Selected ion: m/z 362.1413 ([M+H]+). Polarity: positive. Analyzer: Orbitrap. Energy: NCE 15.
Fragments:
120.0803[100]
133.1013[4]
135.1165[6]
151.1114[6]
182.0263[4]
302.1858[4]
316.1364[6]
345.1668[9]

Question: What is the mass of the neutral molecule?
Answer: 361.1348
Question: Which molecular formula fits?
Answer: C19H23NO4S
Question: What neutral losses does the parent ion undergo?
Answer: CH2O2 (formic acid (or H2O + CO)) to 316.1364
Question: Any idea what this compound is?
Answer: ((2,3,5,6-tetramethylphenyl)sulfonyl)phenylalanine
Question: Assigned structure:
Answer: Cc1cc(C)c(C)c(S(=O)(=O)NC(Cc2ccccc2)C(=O)O)c1C
